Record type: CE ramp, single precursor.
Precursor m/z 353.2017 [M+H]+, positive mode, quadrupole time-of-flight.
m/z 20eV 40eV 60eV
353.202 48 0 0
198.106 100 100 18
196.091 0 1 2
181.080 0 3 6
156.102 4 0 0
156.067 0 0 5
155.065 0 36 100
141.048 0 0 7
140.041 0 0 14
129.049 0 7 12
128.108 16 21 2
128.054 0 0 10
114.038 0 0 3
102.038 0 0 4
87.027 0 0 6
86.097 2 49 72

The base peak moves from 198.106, C9H16N3S+, at the lowest energy to 155.065, C7H11N2S+, at the highest.
1. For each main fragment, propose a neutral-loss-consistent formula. 198.106 C9H16N3S+; 155.065 C7H11N2S+; 140.041 C6H8N2S+; 129.049 C5H9N2S+; 128.108 C7H14NO+; 86.097 C5H12N+
2. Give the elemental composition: C17H28N4O2S
3. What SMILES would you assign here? CCc1cnc(N2CCN(C(=O)C(NC(C)=O)C(C)CC)CC2)s1
4. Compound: N-[(2S,3S)-1-[4-(5-ethyl-1,3-thiazol-2-yl)piperazin-1-yl]-3-methyl-1-oxopentan-2-yl]acetamide
